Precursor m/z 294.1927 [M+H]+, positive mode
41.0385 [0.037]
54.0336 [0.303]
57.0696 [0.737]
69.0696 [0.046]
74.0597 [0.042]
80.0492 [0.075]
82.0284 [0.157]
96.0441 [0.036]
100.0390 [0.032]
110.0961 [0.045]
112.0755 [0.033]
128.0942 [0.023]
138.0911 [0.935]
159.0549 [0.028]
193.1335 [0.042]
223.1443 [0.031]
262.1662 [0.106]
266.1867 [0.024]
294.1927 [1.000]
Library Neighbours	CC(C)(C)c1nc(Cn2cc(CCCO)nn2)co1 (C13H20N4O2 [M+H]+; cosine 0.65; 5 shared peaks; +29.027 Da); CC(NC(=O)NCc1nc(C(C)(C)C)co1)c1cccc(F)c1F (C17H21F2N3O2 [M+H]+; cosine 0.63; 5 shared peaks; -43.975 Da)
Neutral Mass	293.1852
Formula	C14H23N5O2
Diagnostic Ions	57.0696 = butyl cation
Smiles	COCC(N)Cc1cn(Cc2coc(C(C)(C)C)n2)nn1
Instrument	Orbitrap ID-X
Collision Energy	stepped or merged NCE 15/20/30/60
